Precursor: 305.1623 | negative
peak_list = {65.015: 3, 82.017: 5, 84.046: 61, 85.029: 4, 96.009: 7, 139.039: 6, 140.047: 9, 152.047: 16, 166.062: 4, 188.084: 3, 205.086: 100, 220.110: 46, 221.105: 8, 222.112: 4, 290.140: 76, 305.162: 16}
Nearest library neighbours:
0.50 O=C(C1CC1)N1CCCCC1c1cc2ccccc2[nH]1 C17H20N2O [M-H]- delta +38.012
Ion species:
[M-H]-
Molecule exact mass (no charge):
306.1692
Possible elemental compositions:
C15H22N4O3 (+1.3 ppm), C12H23FN4O4 (-2.5 ppm), C13H27N2O4P (-4.1 ppm), C13H21F3N4O (+9.2 ppm); 15 CHNOPSFCl formulas within 10 ppm
Formula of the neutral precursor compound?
C15H22N4O3
Annotate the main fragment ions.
290.140 C14H18N4O3-, 220.110 C11H14N3O2-, 152.047 C6H6N3O2-, 140.047 C5H6N3O2-, 84.046 C4H6NO-
RDBE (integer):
7
2D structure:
c1(OC)cc(C(=O)N2CCCCC(NC(=O)C3CC3)C2)n[nH]1
Instrument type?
Bruker timsTOF Pro 2
Which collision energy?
40 eV
CCS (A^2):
174.3
